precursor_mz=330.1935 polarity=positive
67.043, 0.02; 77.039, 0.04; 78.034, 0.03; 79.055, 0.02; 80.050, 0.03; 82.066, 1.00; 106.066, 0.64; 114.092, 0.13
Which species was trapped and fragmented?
[M+H]+
What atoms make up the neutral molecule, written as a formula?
C17H23N5O2
Annotation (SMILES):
COC1CC(C(=O)Nc2ccn(CCc3ccncc3)n2)N(C)C1
Which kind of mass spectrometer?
Bruker timsTOF Pro 2
Which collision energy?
60 eV
